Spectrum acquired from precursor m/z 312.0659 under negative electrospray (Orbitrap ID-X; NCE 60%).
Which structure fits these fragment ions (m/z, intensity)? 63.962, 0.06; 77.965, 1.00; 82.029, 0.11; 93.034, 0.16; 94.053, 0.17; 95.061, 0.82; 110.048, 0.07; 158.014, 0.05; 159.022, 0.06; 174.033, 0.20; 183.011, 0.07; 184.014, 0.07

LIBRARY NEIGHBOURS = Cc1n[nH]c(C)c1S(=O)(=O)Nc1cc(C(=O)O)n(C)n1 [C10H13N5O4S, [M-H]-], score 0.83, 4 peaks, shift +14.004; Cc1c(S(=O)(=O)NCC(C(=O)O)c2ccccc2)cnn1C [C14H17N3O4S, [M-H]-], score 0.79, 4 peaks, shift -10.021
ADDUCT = [M-H]-
CANDIDATE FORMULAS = C12H15N3O5S (-0.2 ppm), C14H12N5O2P (+1.0 ppm), C11H21FNO2PS2 (-1.1 ppm), C9H16FN3O6S (-3.9 ppm), C13H16FN3OS2 (+4.1 ppm); 28 CHNOPSFCl formulas within 5 ppm
FORMULA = C12H15N3O5S
GROUPS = carboxylic acid, sulfonamide, furan, pyrazole
SMILES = Cc1n[nH]c(C)c1S(=O)(=O)NCc1cc(C(=O)O)c(C)o1
